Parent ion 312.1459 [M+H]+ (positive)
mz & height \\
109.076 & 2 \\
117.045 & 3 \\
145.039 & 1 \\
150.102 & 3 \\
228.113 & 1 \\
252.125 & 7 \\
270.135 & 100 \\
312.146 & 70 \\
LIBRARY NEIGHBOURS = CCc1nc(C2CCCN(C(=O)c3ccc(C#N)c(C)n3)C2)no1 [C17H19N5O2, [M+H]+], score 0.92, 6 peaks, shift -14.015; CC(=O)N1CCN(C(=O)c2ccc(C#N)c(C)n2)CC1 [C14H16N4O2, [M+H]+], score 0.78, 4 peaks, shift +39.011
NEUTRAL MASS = 311.1382
FORMULA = C16H17N5O2
FRAGMENTS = 270.135 C14H16N5O+, 252.125 C14H14N5+
SMILES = Cc1nc(C2CCCN(C(=O)c3ccc(C#N)c(C)n3)C2)no1
NAME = 2-methyl-6-[3-(5-methyl-1,2,4-oxadiazol-3-yl)piperidine-1-carbonyl]pyridine-3-carbonitrile
INSTRUMENT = Bruker timsTOF Pro 2
COLLISION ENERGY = 20 eV
CCS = 172.7
